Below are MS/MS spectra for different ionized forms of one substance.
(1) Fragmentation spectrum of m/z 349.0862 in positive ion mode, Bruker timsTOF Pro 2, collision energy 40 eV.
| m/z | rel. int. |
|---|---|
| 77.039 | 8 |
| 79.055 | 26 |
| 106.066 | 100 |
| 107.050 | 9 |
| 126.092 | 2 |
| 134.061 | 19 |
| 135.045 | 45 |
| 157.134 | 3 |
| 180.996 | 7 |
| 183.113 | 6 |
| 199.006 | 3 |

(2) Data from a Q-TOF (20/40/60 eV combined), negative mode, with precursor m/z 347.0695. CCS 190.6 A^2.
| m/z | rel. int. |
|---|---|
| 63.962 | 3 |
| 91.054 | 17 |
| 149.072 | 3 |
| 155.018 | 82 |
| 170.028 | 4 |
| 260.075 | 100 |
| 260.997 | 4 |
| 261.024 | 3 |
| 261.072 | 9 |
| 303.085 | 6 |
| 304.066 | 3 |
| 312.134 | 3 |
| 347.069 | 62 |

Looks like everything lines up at 348.0789 from 349.0862 as [M+H]+, 348.0768 from 347.0695 as [M-H]- neutral.
Question: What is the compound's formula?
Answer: C16H16N2O5S
Question: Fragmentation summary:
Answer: from the [M-H]- precursor, 261.072 C13H13N2O2S-, 260.075 C14H14NO2S-, 170.028 C7H8NO2S-, 155.018 C7H7O2S-, 91.054 C7H7-
Question: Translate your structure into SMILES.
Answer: c1(C(=O)O)cccc(S(=O)(=O)NC(C(N)=O)c2ccccc2)c1C
